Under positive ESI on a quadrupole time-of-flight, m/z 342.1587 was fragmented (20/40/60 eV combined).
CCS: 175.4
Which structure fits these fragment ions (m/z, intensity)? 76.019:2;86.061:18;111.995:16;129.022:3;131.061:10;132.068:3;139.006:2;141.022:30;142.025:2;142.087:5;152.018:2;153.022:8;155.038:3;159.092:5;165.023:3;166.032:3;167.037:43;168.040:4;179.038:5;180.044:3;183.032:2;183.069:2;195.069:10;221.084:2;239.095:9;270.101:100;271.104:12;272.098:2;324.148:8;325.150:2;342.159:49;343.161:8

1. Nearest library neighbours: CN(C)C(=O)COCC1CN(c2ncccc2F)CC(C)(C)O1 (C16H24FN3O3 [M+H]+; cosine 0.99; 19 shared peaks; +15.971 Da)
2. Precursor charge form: [M+H]+
3. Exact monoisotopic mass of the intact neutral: 341.1506
4. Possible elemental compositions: C15H16FN9 (+0.5 ppm), C16H24ClN3O3 (+2.4 ppm), C14H29ClNO4P (-2.5 ppm), C13H24FNO8 (+8.3 ppm); 44 CHNOPSFCl formulas within 10 ppm
5. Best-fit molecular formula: C16H24ClN3O3
6. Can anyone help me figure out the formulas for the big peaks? 270.101 C12H17ClN3O2+; 167.037 C8H8ClN2+; 141.022 C6H6ClN2+; 111.995 C5H3ClN+; 86.061 C4H8NO+
7. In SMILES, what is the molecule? CN(C)C(=O)COCC1CN(c2ncccc2Cl)CC(C)(C)O1
